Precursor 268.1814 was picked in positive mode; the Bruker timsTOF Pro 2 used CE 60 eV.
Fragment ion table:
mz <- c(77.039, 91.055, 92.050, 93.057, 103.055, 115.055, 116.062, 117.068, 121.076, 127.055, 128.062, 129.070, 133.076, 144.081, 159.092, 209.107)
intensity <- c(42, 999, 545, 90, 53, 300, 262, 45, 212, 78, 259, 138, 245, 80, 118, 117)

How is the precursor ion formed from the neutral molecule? [M+H]+
What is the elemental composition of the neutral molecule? C17H21N3
Groups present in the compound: primary amine; aniline nitrogen; benzene ring; pyridine; pyrrolidine
Identify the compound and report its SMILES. Cc1ccnc(N2CC(CN)C(c3ccccc3)C2)c1
